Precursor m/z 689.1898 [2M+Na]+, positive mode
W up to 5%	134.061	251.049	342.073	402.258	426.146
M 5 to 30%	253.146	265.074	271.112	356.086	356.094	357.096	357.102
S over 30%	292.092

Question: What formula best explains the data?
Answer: C15H18F3NO2S
Question: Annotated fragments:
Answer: 292.092 C14H14F3NNaO+
Question: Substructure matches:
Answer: amide; benzene ring; trifluoromethyl
Question: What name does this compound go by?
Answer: N-(2-methanesulfinylpropyl)-1-[3-(trifluoromethyl)phenyl]cyclopropane-1-carboxamide
Question: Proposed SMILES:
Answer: CC(CNC(=O)C1(c2cccc(C(F)(F)F)c2)CC1)S(C)=O
Question: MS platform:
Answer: Bruker timsTOF Pro 2
Question: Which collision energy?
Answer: 60 eV
Question: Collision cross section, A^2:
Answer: 256.4
